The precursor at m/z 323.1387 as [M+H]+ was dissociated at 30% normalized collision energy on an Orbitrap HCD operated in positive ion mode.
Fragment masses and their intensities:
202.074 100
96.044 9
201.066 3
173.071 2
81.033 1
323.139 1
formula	C19H18N2O3
smiles	Cc1ccc(C)c(OCc2ccc(C(=O)Nc3ccncc3)o2)c1
